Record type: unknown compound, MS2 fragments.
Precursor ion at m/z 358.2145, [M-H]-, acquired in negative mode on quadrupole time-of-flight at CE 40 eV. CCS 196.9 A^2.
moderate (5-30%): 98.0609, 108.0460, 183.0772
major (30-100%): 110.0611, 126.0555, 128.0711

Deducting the [M-H]- adduct from the precursor gives 358.2145 + 1.0073 = 359.2218 Da.
10 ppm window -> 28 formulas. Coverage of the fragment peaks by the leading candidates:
C13H29N9OS +0.6 ppm, 100%
C17H30FN3O4 -0.7 ppm, 100%
C20H29N3O3 +2.5 ppm, 100%
Tied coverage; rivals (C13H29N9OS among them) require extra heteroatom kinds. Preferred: C20H29N3O3, +2.5 ppm, RDBE 8.
So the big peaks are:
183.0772 C8H11N2O3-, loss of C12H17N
128.0711 C6H10NO2-, loss of C14H18N2O
126.0555 C6H8NO2-, loss of C14H20N2O
110.0611 C6H8NO-, loss of C14H20N2O2
108.0460 C6H6NO-, loss of C14H22N2O2
98.0609 C5H8NO-, loss of C15H20N2O2
Fragmentation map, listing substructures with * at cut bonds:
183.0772 *C(=O)NCC1(C(N)=O)CCOCC1
128.0711 *C1(C(N)=O)CCOCC1
126.0555 *C1(C(N)=O)CCOCC1
110.0611 *C(=O)N1CCC(*)CC1
The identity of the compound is C1(CNC(=O)N2CCC(Cc3ccccc3)CC2)(C(N)=O)CCOCC1, formula C20H29N3O3.
